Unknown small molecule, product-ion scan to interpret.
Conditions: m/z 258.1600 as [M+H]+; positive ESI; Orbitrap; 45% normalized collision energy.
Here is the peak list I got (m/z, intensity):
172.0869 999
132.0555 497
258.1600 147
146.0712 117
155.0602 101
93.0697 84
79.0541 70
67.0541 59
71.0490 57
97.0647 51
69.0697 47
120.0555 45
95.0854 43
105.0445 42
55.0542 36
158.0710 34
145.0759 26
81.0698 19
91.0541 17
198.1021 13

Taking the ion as [M+H]+, the neutral mass is 258.1600 - 1.0073 = 257.1527 Da.
4 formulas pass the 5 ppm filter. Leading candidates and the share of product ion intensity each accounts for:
C15H19N3O -0.3 ppm, 100%
C7H21ClFN7 -1.5 ppm, 0%
C10H19F4N3 +4.7 ppm, 4%
C12H20FN3O2 -4.8 ppm, 21%
Scoring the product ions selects C15H19N3O (mass error -0.3 ppm, RDBE 8).
Observed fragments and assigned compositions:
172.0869 C10H10N3+, loss of C5H10O
155.0602 C10H7N2+, loss of C5H13NO
146.0712 C8H8N3+, loss of C7H12O
132.0555 C7H6N3+, loss of C8H14O
97.0647 C6H9O+, loss of C9H11N3
93.0697 C7H9+, loss of C8H11N3O
79.0541 C6H7+, loss of C9H13N3O
71.0490 C4H7O+, loss of C11H13N3
67.0541 C5H7+, loss of C10H13N3O
Identified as N#Cc1cccnc1N1CCCC1C1CCCOC1 (molecular formula C15H19N3O).
